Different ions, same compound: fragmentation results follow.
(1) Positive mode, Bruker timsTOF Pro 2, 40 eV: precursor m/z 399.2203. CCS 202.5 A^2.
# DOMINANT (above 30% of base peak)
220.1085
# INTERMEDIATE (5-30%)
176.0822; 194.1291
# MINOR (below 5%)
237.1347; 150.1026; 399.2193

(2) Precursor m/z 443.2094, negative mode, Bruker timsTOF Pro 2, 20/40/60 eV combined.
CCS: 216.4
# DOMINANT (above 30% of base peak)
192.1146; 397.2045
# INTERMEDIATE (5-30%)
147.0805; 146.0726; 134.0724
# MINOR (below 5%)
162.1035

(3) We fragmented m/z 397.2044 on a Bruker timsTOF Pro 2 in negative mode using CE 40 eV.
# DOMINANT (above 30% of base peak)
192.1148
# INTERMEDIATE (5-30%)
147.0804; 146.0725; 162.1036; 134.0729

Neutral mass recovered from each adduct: 398.2130 from 399.2203 as [M+H]+; 398.2112 from 443.2094 as [M+HCOO]-; 398.2117 from 397.2044 as [M-H]-.
Assigned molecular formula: C22H27FN4O2. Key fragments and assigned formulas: from the [M-H]- precursor, 192.1148 C10H14N3O-; 162.1036 C9H12N3-; 146.0725 C8H8N3-; 134.0729 C7H8N3-. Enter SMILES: c1cc(C2(NC(=O)Nc3ccc(N4CCOCC4)nc3C)CCCC2)ccc1F. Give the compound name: 3-[1-(4-fluorophenyl)cyclopentyl]-1-[2-methyl-6-(morpholin-4-yl)pyridin-3-yl]urea.
